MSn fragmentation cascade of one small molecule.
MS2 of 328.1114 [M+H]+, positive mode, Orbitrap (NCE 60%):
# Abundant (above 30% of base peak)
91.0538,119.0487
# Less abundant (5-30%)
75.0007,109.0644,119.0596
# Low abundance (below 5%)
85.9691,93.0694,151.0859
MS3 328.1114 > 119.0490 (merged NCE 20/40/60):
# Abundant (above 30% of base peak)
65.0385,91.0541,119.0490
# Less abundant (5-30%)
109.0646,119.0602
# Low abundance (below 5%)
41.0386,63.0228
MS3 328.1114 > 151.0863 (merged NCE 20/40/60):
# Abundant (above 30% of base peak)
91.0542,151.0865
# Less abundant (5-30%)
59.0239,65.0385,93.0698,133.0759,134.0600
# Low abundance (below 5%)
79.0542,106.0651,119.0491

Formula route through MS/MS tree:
C17H18N3O2S+ -(C9H11N3OS)-> C8H7O+
C17H18N3O2S+ -(C9H7NOS)-> C8H11N2O+
Formula	C17H17N3O2S
Smiles	Cc1cccc(C(=O)NC(=S)NNC(=O)Cc2ccccc2)c1
